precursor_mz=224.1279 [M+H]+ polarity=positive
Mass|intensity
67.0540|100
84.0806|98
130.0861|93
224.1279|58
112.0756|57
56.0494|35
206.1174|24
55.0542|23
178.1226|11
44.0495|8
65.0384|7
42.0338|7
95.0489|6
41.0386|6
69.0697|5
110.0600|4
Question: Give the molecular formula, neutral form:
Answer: C12H17NO3
Question: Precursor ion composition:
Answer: C12H18NO3+
Question: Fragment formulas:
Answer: 206.1174 C12H16NO2+; 178.1226 C11H16NO+; 130.0861 C6H12NO2+; 112.0756 C6H10NO+; 84.0806 C5H10N+; 67.0540 C5H7+; 56.0494 C3H6N+; 55.0542 C4H7+
Question: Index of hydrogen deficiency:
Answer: 5
Question: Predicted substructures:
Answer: carboxylic acid; amide; piperidine
Question: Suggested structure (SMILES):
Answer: C(=O)(C1CC=CC1)N1CCCC(C(=O)O)C1
Question: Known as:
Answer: 1-(cyclopent-3-ene-1-carbonyl)piperidine-3-carboxylic acid
Question: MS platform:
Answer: Orbitrap ID-X, MSn scans merged into one pseudo-MS2
Question: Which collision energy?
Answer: stepped or merged NCE 20/30/40/60
